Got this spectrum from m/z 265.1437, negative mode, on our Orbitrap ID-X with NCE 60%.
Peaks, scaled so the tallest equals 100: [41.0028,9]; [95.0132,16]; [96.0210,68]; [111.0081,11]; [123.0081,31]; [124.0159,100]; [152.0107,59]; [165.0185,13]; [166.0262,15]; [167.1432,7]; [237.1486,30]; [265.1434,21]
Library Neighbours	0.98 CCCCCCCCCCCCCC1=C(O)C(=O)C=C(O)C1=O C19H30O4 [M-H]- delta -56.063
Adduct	[M-H]-
Candidate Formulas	C16H23FS (+2.0 ppm), C8H19FN6O3 (+2.7 ppm), C15H22O4 (-3.1 ppm); 6 CHNOPSFCl formulas within 5 ppm
Formula	C15H22O4
Fragments	237.1486 C14H21O3-, 166.0262 C8H6O4-, 165.0185 C8H5O4-, 152.0107 C7H4O4-, 124.0159 C6H4O3-, 123.0081 C6H3O3-, 96.0210 C5H4O2-, 95.0132 C5H3O2-
Neutral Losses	CO (carbon monoxide) to 237.1486
Class	Organic oxygen compounds > Organooxygen compounds
Groups	ketone; long alkyl chain
Smiles	CCCCCCCCCC1=C(O)C(=O)C=C(O)C1=O
Name	Homoembelin
